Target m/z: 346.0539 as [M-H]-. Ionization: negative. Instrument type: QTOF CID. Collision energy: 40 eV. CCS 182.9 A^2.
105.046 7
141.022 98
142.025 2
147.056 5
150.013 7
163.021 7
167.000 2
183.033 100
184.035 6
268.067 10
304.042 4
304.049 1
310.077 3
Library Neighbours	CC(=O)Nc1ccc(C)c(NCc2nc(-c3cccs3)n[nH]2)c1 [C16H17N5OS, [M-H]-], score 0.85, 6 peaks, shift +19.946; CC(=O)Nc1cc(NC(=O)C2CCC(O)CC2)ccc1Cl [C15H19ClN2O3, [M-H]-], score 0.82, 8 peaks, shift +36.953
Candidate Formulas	C15H14ClN5OS (+1.2 ppm), C14H14N5O2PS (+1.7 ppm), C13H18NO6PS (+5.6 ppm); 101 CHNOPSFCl formulas within 10 ppm
Formula	C15H14ClN5OS
Smiles	CC(=O)Nc1ccc(Cl)c(NCc2nc(-c3cccs3)n[nH]2)c1
